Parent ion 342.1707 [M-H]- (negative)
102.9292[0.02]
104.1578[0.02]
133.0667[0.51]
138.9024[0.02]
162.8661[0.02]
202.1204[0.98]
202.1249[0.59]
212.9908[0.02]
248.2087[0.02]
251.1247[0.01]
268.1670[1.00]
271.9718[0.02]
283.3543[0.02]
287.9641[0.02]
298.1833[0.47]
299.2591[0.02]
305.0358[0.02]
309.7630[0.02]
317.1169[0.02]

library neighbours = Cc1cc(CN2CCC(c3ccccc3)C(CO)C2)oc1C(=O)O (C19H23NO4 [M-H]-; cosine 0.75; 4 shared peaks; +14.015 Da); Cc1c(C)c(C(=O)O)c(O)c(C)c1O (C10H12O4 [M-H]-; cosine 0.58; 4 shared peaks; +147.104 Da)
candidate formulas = C20H25NO4 (-1.1 ppm), C11H24F3N7S (+4.0 ppm), C13H30NO7P (+5.8 ppm), C12H30ClN5O2S (-8.4 ppm); 38 CHNOPSFCl formulas within 10 ppm
formula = C20H25NO4
smiles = O=C(O)C1(C(=O)N2CCCC(CO)(Cc3ccccc3)C2)CC=CC1
instrument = Bruker timsTOF Pro 2
collision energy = 20 eV
ccs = 276.7
